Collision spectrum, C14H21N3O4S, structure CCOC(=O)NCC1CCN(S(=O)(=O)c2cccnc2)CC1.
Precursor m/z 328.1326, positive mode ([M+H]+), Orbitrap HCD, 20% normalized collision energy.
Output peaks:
high, 30-100% | 282.0906
mid, 5-30% | 328.1319 239.0847 139.0862 185.1281
